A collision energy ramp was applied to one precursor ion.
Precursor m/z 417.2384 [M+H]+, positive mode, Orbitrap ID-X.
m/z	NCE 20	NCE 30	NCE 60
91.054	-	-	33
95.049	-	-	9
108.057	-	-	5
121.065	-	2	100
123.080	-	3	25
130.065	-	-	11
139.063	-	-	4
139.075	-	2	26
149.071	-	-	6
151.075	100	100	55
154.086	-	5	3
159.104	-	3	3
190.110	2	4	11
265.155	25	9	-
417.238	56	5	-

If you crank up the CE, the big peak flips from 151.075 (C9H11O2+) to 121.065 (C8H9O+).
Determine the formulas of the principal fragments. 265.155 C14H21N2O3+; 190.110 C11H14N2O+; 151.075 C9H11O2+; 139.075 C8H11O2+; 130.065 C9H8N+; 123.080 C8H11O+; 121.065 C8H9O+; 91.054 C7H7+. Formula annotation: C23H32N2O5. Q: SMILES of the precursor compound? COc1ccc(OC)c(COCC(O)CN2CCN(c3ccccc3OC)CC2)c1.
